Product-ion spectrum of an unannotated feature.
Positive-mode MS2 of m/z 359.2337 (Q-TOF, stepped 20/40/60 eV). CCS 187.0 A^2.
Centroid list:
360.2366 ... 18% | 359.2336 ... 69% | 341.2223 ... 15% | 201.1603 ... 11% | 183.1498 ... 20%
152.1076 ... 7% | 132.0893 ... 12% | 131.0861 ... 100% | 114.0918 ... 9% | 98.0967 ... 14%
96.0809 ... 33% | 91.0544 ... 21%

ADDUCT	[M+H]+
FORMULA	C21H30N2O3
GROUPS	amide; alcohol; tertiary amine; benzene ring; piperidine; morpholine
SMILES	O=C(C1CCCc2ccccc21)N1CCC(O)(CN2CCOCC2)CC1
